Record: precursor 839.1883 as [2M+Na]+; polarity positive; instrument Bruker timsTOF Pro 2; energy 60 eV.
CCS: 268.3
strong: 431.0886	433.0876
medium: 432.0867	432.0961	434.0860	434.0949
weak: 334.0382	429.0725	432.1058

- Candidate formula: C21H17ClN4O3
- Canonical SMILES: O=C(NCc1ccco1)c1ccccc1NCc1cc(=O)n2cc(Cl)ccc2n1
